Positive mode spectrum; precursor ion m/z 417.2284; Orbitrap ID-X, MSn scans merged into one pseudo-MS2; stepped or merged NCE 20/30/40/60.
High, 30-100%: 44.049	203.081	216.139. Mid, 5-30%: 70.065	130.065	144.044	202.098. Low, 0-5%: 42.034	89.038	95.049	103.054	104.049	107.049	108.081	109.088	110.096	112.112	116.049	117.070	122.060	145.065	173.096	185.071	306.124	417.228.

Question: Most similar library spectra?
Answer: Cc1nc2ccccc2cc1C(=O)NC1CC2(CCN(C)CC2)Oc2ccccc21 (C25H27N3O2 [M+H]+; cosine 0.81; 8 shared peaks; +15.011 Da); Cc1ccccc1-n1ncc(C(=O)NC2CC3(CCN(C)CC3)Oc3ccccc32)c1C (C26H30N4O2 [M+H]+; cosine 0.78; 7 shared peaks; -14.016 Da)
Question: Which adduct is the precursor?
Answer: [M+H]+
Question: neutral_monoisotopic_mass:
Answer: 416.2212
Question: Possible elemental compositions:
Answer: C25H28N4O2 (-0.2 ppm), C20H29ClN8 (+1.8 ppm), C10H26F6N10O (+3.8 ppm), C18H33FN6S2 (+4.6 ppm); 50 CHNOPSFCl formulas within 5 ppm
Question: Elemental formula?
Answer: C25H28N4O2
Question: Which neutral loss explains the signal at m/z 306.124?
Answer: C7H13N
Question: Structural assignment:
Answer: Cc1[nH]c(-c2ccccc2)nc1C(=O)NC1CC2(CCN(C)CC2)Oc2ccccc21
